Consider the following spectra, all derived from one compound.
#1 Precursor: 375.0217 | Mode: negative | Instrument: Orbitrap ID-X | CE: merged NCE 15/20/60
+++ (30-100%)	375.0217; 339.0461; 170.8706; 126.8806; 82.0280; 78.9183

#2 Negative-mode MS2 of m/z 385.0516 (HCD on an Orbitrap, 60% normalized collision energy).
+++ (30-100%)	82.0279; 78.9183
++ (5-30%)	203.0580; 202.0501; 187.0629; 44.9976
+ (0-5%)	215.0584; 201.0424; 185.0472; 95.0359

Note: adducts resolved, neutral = 340.0523 from 375.0217 as [M+Cl]-; 340.0534 from 385.0516 as [M+HCOO]-.
- What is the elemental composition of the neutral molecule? C13H17BrN4O2
- Fragment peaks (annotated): from the [M+Cl]- precursor, 339.0461 C13H16BrN4O2-; 82.0280 C2H2N4-; 78.9183 Br-
- Predicted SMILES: c1c(CNc2ncn[nH]2)cc(OCC)c(OCC)c1Br
